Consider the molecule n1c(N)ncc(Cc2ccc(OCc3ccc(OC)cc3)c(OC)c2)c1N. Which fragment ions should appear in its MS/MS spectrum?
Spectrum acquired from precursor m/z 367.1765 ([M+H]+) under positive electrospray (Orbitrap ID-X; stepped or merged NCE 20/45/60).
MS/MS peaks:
peak 110.059 / 2.8 (C4H6N4+)
peak 123.066 / 31.7 (C5H7N4+)
peak 216.101 / 5.3
peak 217.109 / 13.1 (C11H13N4O+)
peak 245.103 / 100.0 (C12H13N4O2+)
peak 246.111 / 21.4
peak 367.177 / 20.5 (C20H23N4O3+)
